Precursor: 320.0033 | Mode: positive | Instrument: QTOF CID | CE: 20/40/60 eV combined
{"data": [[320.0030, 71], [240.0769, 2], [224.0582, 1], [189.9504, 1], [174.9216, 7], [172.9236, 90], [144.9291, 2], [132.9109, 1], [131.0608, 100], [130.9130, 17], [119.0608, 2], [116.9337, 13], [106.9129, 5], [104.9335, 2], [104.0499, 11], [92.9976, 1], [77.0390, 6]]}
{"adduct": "[M+H]+", "neutral_mass": "318.9956", "diagnostic_ions": "77.0390 = phenyl", "formula": "C13H10BrN3O2", "smiles": "O=C(NCc1nc2ccccc2[nH]1)c1ccoc1Br"}
